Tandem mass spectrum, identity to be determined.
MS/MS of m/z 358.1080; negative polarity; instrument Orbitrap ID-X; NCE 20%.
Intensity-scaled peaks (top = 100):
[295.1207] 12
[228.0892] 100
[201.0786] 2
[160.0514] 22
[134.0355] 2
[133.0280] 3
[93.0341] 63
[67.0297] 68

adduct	[M+Cl]-
formula	C17H17N5O2
smiles	N#Cc1nc(COc2ccccc2)oc1NCCCn1ccnc1
